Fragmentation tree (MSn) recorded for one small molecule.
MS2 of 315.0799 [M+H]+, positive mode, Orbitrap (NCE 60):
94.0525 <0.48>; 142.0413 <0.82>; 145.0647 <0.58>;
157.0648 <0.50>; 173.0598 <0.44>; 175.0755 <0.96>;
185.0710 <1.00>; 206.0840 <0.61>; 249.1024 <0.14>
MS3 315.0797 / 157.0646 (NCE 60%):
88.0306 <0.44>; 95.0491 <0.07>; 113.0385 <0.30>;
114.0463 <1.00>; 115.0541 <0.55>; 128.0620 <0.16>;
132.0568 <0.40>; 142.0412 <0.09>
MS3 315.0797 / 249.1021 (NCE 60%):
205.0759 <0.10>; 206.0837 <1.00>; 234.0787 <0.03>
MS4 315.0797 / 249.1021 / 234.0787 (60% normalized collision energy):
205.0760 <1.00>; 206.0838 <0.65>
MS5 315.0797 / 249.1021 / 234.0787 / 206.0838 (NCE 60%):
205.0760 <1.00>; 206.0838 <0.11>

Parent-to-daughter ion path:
C16H15N2O3S+, minus C5H6N2O2S gives C11H9O+
{"formula": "C16H14N2O3S", "name": "6-methoxy-N-(2-pyridinyl)-2-naphthalenesulfonamide", "smiles": "COc1ccc2cc(S(=O)(=O)Nc3ccccn3)ccc2c1"}
